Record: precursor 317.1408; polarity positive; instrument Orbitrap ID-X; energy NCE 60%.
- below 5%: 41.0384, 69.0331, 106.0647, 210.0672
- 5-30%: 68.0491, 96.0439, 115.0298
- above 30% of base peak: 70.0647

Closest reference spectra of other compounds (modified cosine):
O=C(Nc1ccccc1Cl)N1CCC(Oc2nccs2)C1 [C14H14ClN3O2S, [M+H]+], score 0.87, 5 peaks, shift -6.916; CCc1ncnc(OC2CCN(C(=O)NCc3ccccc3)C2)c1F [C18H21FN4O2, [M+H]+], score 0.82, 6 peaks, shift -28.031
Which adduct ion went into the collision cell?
[M+H]+
Formulas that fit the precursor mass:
C16H17FN4O2 (-0.1 ppm), C16H25FOS2 (+1.4 ppm), C11H18ClFN8 (+2.6 ppm), C10H23Cl2FN6 (-3.2 ppm), C11H17F5N4O (+4.0 ppm); 23 CHNOPSFCl formulas within 5 ppm
From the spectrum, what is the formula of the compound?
C16H17FN4O2
Which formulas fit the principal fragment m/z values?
115.0298 C4H4FN2O+; 96.0439 C5H6NO+; 70.0647 C4H8N+; 68.0491 C4H6N+; 41.0384 C3H5+
How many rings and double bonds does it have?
10
Annotation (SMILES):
Cc1ccc(NC(=O)N2CCC(Oc3ncc(F)cn3)C2)cc1
